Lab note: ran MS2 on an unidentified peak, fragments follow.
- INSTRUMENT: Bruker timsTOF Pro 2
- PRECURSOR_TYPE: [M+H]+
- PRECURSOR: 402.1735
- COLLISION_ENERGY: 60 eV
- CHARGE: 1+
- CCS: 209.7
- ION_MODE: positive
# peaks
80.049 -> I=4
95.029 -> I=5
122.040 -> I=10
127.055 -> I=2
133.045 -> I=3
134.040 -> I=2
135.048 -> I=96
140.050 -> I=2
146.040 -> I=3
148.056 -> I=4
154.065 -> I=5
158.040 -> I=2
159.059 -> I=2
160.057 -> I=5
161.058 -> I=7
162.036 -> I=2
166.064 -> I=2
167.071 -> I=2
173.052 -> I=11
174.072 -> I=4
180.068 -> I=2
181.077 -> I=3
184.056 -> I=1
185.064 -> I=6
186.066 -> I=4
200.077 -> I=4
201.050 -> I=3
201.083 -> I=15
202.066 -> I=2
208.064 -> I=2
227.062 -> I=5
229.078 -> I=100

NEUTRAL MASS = 401.1652
FORMULA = C23H20FN5O
SMILES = N(C(=O)c1nn(-c2ccccc2F)c2c1CCC2)c1cccc(-n2nccc2C)c1
